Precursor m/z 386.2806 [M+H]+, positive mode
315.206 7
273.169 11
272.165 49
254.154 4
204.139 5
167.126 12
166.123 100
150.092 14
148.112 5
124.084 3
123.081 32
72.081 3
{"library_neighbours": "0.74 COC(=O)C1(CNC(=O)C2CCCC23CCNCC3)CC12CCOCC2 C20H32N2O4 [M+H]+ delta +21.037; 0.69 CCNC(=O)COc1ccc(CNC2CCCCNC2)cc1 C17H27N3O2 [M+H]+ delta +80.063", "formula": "C23H35N3O2", "rdbe": "8", "groups": "amide; methoxy; secondary amine; tertiary amine; benzene ring; piperidine; pyrrolidine", "smiles": "COc1cccc(C(CNC(=O)C2CCCC23CCNCC3)N2CCCC2)c1", "instrument": "Bruker timsTOF Pro 2", "collision_energy": "40 eV", "ccs": "199.3"}
